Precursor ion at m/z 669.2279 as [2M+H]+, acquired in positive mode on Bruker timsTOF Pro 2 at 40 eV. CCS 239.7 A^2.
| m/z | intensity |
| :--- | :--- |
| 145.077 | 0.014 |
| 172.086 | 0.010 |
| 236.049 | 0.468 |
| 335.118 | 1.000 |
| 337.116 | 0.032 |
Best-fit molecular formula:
C15H18N4O3S
Which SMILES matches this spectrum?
O=C1CCCCN1Cc1cccc(NS(=O)(=O)c2cn[nH]c2)c1
